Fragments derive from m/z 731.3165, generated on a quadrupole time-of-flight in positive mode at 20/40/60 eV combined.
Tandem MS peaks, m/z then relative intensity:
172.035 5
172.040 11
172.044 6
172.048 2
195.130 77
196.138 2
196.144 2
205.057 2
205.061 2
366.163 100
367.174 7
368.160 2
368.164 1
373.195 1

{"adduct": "[2M+H]+", "formula": "C21H20FN3O2", "smiles": "O=C(c1c[nH]c(=O)c2ccccc12)N1CCNC(Cc2ccc(F)cc2)C1"}
